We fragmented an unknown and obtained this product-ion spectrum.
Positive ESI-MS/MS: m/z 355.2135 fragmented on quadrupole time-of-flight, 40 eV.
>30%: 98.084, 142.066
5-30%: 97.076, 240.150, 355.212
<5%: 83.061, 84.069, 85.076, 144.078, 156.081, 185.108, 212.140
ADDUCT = [M+H]+
NEUTRAL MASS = 354.2056
PRECURSOR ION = C20H27N4O2+
FRAGMENTS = 142.066 C10H8N+; 98.084 C5H10N2+; 97.076 C5H9N2+
FORMULA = C20H26N4O2
RDBE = 10
GROUPS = amide, tertiary amine, benzene ring, pyridine, piperazine, morpholine
SMILES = O=C(CN1CCN(Cc2cccc3cccnc23)CC1)N1CCOCC1
NAME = 1-(morpholin-4-yl)-2-{4-[(quinolin-8-yl)methyl]piperazin-1-yl}ethan-1-one
